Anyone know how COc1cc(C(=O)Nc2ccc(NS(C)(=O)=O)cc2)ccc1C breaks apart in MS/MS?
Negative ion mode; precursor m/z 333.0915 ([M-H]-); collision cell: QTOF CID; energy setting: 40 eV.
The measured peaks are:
133.0407 23 C7H5N2O-
184.0310 37 C7H8N2O2S-
227.0945 21 C14H13NO2-
238.0750 39 C14H10N2O2-
239.0812 24
240.0904 52 C14H12N2O2-
254.1066 100 C15H14N2O2-
255.1133 50 C15H15N2O2-
